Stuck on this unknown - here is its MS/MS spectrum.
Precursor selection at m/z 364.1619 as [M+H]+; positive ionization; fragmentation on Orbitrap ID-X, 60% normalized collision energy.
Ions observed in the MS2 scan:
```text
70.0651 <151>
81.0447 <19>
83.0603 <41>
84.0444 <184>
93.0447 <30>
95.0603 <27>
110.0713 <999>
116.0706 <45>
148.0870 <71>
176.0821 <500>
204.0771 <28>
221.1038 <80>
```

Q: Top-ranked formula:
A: C16H21N5O5
Q: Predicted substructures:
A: carboxylic acid, amide, lactam, pyrrolidine, imidazole
Q: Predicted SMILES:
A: C(=O)(NC(Cc1cnc[nH]1)C(=O)N1CCCC1C(=O)O)C1CCC(=O)N1
Q: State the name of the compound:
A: Pglu-his-pro
